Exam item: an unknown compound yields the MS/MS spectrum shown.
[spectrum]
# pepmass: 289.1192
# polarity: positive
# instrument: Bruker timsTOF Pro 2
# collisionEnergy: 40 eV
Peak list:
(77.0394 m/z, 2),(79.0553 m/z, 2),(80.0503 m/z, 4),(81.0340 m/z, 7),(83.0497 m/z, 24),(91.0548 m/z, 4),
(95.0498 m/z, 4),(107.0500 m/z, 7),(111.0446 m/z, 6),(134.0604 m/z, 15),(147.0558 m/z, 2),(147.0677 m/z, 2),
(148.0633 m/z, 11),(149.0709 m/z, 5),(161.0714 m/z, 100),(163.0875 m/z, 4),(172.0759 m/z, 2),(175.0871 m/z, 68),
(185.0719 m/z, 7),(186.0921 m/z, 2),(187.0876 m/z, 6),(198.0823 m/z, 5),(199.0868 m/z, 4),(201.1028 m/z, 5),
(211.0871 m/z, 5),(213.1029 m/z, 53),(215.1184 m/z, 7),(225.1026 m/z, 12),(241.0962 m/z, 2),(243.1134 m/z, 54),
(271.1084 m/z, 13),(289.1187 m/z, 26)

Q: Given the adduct [M+H]+, what is the neutral mass? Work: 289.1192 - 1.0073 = 288.1119 Da.
The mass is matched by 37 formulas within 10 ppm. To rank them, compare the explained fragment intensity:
C15H16N2O4 +3.2 ppm, 99%
C9H17N6O3P +6.8 ppm, 99%
C8H13FN8O3 +8.5 ppm, 99%
Equal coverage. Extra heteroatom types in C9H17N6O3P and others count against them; C15H16N2O4 stands (+3.2 ppm, RDBE 9).
Fragment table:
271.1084 C15H15N2O3+, loss of water (H2O)
243.1134 C14H15N2O2+, loss of formic acid (or H2O + CO) (CH2O2)
225.1026 C14H13N2O+, loss of CH4O3
213.1029 C13H13N2O+, loss of C2H4O3
175.0871 C10H11N2O+, loss of C5H6O3
161.0714 C9H9N2O+, loss of C6H8O3
148.0633 C8H8N2O+, loss of C7H9O3
134.0604 C8H8NO+, loss of C7H9NO3
83.0497 C5H7O+, loss of C10H10N2O3
Correct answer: Cc1cccc2nc(N3CC4COCC4(C(=O)O)C3)oc12 with formula C15H16N2O4
